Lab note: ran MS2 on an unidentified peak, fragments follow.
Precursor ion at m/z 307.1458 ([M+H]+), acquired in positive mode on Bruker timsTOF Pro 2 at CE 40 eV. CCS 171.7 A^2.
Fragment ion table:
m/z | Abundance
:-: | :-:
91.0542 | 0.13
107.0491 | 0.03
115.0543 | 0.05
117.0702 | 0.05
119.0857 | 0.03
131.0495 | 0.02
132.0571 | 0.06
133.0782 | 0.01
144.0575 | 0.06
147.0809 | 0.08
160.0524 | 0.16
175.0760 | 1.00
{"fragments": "160.0524 C10H8O2+; 147.0809 C10H11O+; 144.0575 C10H8O+; 132.0571 C9H8O+; 91.0542 C7H7+", "formula": "C16H19FN2O3", "rdbe": "8", "smiles": "c1cc(OC)c2oc(C(C)NC(=O)C3(F)CCNC3)cc2c1", "name": "3-fluoro-N-[1-(7-methoxy-1-benzofuran-2-yl)ethyl]pyrrolidine-3-carboxamide"}
